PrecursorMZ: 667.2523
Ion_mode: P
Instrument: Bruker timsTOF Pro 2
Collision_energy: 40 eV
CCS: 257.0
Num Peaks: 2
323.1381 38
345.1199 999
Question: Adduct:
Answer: [2M+Na]+
Question: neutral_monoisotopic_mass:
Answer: 322.1317
Question: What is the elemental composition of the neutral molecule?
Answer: C19H18N2O3
Question: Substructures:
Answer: amide, lactam, benzene ring
Question: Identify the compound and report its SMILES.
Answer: c12cc(-c3cccc(NC(=O)C4CCC(=O)N4)c3)ccc1OCC2
Question: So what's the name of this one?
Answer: (2R)-N-[3-(2,3-dihydro-1-benzofuran-5-yl)phenyl]-5-oxopyrrolidine-2-carboxamide
